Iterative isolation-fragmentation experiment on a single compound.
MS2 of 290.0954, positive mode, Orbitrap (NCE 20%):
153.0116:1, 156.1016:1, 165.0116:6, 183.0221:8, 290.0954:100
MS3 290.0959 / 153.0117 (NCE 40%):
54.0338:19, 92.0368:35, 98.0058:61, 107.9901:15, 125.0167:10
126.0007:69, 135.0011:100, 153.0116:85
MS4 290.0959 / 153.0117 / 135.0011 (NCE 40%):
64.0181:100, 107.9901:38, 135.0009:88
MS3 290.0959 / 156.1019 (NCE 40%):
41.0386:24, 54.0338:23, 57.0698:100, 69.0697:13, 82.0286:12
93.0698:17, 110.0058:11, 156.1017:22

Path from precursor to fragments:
C14H16N3O2S+, minus C8H11NO gives C6H5N2OS+, minus H2O gives C6H3N2S+
Precursor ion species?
[M+H]+
Give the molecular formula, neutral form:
C14H15N3O2S
Proposed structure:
CC(C)(C)c1cc(Cn2cnc3sccc3c2=O)no1
